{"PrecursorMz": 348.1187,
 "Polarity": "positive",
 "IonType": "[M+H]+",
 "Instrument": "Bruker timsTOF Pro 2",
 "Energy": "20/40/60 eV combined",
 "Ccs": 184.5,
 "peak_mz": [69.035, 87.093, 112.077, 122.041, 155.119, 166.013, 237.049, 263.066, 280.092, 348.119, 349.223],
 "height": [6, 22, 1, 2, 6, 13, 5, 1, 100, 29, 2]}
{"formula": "C17H18FN3O2S", "name": "4-{[2-(4-cyclopropanecarbonylpiperazin-1-yl)-2-oxoethyl]sulfanyl}-3-fluorobenzonitrile", "smiles": "N#Cc1ccc(SCC(=O)N2CCN(C(=O)C3CC3)CC2)c(F)c1"}
